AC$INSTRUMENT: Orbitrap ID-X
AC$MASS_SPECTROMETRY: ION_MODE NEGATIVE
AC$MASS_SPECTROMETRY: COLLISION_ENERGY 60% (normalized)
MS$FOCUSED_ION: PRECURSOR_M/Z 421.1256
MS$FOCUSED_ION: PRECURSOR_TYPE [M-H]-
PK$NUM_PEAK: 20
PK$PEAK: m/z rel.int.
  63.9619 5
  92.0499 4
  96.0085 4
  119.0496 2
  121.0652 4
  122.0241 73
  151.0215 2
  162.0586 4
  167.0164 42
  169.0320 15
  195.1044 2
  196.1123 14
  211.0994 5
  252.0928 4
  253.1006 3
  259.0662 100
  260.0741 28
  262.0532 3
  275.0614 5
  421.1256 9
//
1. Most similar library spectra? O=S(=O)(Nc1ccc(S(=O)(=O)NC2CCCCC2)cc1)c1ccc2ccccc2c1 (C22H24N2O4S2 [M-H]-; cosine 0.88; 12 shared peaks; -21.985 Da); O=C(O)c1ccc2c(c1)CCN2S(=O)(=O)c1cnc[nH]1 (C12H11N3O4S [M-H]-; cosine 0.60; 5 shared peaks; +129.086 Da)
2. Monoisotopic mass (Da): 422.1334
3. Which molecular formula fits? C20H26N2O4S2
4. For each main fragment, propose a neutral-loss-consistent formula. 260.0741 C14H14NO2S-; 259.0662 C14H13NO2S-; 252.0928 C12H16N2O2S-; 169.0320 C8H9O2S-; 167.0164 C8H7O2S-; 162.0586 C6H12NO2S-; 92.0499 C6H6N-; 63.9619 O2S-
5. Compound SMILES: Cc1ccc(C)c(S(=O)(=O)Nc2ccc(S(=O)(=O)NC3CCCCC3)cc2)c1
6. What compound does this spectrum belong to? N-{4-[(cyclohexylamino)sulfonyl]phenyl}-2,5-dimethylbenzenesulfonamide
